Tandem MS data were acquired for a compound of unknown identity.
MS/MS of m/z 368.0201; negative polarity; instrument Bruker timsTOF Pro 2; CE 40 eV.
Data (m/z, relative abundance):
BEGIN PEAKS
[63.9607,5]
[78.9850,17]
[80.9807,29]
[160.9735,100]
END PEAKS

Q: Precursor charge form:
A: [M-H]-
Q: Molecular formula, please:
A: C16H16ClNO3S2
Q: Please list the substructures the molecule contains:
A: amide; sulfone; benzene ring; thiophene; aryl chloride
Q: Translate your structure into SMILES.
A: CS(=O)(=O)c1ccc(C(=O)NC2CC(c3cccc(Cl)c3)C2)s1
